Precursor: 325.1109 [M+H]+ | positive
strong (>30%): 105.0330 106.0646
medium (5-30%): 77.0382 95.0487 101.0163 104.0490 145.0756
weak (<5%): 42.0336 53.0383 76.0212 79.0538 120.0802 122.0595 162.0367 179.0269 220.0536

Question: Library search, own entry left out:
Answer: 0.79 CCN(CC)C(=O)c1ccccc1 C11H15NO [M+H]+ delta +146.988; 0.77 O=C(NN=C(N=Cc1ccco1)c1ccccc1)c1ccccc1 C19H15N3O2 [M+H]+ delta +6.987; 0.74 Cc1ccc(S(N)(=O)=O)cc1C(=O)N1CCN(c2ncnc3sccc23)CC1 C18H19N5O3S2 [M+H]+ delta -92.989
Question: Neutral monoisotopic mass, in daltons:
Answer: 324.1045
Question: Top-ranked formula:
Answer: C17H16N4OS
Question: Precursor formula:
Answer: C17H17N4OS+
Question: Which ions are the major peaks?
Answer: 145.0756 C9H9N2+; 106.0646 C7H8N+; 105.0330 C7H5O+; 104.0490 C7H6N+; 101.0163 C3H5N2S+
Question: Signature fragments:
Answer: 105.0330 = benzoyl; 77.0382 = phenyl
Question: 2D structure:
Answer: O=C(NC(=S)NC1=NN(c2ccccc2)CC1)c1ccccc1
Question: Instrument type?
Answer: Orbitrap ID-X
Question: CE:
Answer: NCE 60
